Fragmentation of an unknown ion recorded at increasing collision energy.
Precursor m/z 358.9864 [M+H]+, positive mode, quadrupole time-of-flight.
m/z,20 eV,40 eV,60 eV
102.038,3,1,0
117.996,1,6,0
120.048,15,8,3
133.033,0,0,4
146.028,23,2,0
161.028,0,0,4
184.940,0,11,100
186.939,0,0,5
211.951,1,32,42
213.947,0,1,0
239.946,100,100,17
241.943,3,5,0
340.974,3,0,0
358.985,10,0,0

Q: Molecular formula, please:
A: C13H12BrFN2O2S
Q: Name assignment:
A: 4-(6-bromo-4-fluoro-1H-indole-2-carbonyl)-1lambda4-thiomorpholin-1-one
Q: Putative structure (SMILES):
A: O=C(c1cc2c(F)cc(Br)cc2[nH]1)N1CCS(=O)CC1
